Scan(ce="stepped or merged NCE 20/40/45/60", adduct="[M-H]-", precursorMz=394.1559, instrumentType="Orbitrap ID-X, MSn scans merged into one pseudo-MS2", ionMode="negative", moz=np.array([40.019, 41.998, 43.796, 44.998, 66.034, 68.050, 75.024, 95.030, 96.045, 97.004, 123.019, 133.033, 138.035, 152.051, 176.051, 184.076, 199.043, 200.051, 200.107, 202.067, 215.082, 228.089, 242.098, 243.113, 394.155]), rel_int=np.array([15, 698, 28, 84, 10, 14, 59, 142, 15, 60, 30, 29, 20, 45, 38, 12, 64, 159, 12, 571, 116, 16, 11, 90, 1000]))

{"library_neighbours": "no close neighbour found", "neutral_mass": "395.1645", "formula": "C22H22FN3O3", "precursor_ion": "C22H21FN3O3-", "fragments": "215.082 C12H11N2O2-, 95.030 C6H4F-, 41.998 CNO-", "groups": "amide; imide; urea; benzene ring; piperidine; aryl fluoride", "smiles": "Cc1ccc(CN2C(=O)NC3(CCCN(C(=O)c4cccc(F)c4)C3)C2=O)cc1"}
